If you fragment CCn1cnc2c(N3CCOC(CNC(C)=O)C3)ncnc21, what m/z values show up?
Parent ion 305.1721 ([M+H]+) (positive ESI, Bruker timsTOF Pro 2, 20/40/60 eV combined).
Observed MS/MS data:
No.	Peak m/z	I
1	119.036	66
2	121.051	45
3	135.067	130
4	148.064	45
5	162.078	350
6	174.078	58
7	176.093	37
8	190.109	513
9	202.109	68
10	208.120	72
11	246.135	125
12	263.162	75
13	305.173	999
